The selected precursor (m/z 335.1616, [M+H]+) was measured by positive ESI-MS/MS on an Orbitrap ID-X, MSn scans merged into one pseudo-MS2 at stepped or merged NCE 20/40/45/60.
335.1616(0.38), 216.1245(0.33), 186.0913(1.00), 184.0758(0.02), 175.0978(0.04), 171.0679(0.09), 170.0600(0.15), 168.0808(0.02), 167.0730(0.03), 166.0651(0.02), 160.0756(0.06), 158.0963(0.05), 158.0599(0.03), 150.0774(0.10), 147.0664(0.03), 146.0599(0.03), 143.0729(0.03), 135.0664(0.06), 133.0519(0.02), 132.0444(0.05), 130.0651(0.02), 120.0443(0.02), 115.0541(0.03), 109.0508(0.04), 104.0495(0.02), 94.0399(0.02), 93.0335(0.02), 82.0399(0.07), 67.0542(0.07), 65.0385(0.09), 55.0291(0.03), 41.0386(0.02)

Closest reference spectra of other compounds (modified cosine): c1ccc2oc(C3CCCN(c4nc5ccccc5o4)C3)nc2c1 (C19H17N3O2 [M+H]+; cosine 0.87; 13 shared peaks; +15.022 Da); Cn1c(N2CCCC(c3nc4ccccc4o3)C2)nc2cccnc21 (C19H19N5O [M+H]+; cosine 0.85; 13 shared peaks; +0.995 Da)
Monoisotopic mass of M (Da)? 334.1542
Formula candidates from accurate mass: C18H18N6O (+0.3 ppm), C10H22N8O3S (+2.3 ppm), C9H24ClFN6O4 (+3.5 ppm), C16H23N4O2P (-4.6 ppm); 25 CHNOPSFCl formulas within 5 ppm
Anyone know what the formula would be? C18H18N6O
State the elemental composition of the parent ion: C18H19N6O+
What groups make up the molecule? benzene ring, piperidine
Assigned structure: Cc1nnc2c(N3CCCC(c4nc5ccccc5o4)C3)nccn12
